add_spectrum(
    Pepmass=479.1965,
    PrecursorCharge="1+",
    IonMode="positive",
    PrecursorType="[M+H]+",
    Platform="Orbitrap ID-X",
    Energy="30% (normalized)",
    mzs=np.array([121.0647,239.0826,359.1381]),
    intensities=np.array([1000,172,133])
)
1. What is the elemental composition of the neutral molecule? C30H26N2O4
2. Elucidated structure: O=C1c2ccccc2C(=O)c2c(NCCc3ccc(O)cc3)ccc(NCCc3ccc(O)cc3)c21
